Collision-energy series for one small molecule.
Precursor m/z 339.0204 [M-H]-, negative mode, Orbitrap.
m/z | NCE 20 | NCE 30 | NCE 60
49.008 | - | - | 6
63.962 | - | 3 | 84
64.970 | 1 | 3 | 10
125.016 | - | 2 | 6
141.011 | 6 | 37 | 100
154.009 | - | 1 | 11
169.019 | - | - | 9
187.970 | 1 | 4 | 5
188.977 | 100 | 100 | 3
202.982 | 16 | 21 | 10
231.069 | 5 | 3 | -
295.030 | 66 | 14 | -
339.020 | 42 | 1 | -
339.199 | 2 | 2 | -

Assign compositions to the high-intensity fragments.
295.030 C13H12ClN2O2S-, 64.970 HO2S-, 63.962 O2S-
Based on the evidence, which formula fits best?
C14H13ClN2O4S
Please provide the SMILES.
Cc1cc(S(=O)(=O)NCc2cc(Cl)ccn2)ccc1C(=O)O
